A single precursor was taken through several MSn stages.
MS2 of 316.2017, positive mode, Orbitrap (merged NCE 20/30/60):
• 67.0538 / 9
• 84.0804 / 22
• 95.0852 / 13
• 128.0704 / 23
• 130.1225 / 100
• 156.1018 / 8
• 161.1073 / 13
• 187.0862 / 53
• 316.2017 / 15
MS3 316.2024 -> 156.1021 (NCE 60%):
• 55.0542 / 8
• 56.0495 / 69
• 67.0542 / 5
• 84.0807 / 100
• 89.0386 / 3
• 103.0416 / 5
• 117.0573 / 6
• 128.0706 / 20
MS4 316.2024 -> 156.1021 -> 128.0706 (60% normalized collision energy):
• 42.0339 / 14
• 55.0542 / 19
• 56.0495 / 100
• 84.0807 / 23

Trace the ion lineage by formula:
C18H26N3O2+ -(C10H12N2)-> C8H14NO2+ -(C2H4)-> C6H10NO2+
ADDUCT: [M+H]+
FORMULA: C18H25N3O2
SMILES: CCn1cc(NC(=O)N2CCCCC2CCO)c2ccccc21
